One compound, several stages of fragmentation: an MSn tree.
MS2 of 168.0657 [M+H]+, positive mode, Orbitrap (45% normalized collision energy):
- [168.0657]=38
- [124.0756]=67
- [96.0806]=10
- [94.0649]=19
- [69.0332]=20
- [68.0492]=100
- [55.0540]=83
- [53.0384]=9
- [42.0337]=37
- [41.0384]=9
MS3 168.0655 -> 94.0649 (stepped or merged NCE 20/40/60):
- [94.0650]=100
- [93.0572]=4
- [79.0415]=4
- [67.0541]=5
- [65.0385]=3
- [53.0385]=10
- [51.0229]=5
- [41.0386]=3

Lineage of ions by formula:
C8H10NO3+ -(C2H2O3)-> C6H8N+
Formula	C8H9NO3
Smiles	Cc1nc(C2CC2)oc1C(=O)O
